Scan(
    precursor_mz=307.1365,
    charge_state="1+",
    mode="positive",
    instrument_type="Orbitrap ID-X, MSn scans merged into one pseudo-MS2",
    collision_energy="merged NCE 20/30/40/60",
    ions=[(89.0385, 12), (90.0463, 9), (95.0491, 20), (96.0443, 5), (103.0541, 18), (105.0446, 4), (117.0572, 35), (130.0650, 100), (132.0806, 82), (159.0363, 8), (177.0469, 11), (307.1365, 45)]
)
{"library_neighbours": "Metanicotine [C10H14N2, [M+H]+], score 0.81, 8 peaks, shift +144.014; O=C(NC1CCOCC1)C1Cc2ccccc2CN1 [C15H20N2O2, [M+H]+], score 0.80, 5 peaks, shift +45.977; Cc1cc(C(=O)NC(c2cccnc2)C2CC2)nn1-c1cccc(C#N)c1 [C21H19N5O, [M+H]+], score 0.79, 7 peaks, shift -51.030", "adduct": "[M+H]+", "formula": "C15H16F2N4O", "fragments": "132.0806 C9H10N+; 130.0650 C9H8N+; 103.0541 C8H7+", "smiles": "Cn1nc(C(=O)NC(c2cccnc2)C2CC2)cc1C(F)F"}
